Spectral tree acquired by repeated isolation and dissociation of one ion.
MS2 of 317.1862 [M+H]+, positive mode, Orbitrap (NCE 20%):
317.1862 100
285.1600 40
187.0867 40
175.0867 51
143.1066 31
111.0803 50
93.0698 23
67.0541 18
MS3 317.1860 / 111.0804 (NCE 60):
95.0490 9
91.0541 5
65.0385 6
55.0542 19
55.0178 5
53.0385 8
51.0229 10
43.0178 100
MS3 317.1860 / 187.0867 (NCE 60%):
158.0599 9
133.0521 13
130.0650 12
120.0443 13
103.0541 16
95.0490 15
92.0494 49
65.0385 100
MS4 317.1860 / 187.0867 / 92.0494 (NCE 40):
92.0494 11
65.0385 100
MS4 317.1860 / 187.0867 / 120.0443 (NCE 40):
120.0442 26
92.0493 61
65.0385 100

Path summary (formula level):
C18H25N2O3+, minus C11H14N2O2 gives C7H11O+
C18H25N2O3+, minus C7H14O2 gives C11H11N2O+, minus C5H5NO gives C6H6N+
C18H25N2O3+, minus C7H14O2 gives C11H11N2O+, minus C4H5N gives C7H6NO+
- Candidate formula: C18H24N2O3
- Structural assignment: COCC(Nc1ccc2nc(C3CC3)oc2c1)C1CCOCC1
